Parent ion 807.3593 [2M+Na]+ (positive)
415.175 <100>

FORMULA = C22H24N4O3
FRAGMENTS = 415.175 C22H24N4NaO3+
INSTRUMENT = Bruker timsTOF Pro 2
COLLISION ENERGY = 60 eV
CCS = 282.9
